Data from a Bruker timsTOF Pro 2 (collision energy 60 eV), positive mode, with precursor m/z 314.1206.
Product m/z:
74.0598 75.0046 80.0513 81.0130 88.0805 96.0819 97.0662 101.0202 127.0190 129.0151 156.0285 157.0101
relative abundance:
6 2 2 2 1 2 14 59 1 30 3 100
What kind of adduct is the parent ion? [M+H]+. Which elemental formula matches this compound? C15H17F2NO4. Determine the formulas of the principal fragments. 157.0101 C7H3F2O2+, 129.0151 C6H3F2O+, 101.0202 C5H3F2+, 97.0662 C6H9O+, 74.0598 C3H8NO+. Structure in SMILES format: CC1OCCC12CN(C(=O)c1ccc(O)c(F)c1F)CCO2.
